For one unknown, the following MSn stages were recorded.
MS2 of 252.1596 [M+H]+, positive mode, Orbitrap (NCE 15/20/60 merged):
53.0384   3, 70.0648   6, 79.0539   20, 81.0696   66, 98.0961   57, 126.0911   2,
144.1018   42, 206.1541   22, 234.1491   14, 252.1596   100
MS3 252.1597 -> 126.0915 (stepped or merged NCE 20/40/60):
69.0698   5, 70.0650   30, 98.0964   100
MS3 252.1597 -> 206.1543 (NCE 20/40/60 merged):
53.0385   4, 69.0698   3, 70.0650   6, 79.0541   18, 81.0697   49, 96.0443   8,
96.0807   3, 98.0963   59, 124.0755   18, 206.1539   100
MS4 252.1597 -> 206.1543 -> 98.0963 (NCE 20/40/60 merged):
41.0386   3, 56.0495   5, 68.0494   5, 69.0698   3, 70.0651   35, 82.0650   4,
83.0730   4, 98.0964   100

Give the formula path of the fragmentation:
C14H22NO3+ -(C7H10O2)-> C7H12NO+
C14H22NO3+ -(CH2O2)-> C13H20NO+ -(C7H8O)-> C6H12N+
{"formula": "C14H21NO3", "smiles": "CC1(C(=O)O)CCCN(C(=O)C2CC=CCC2)C1"}
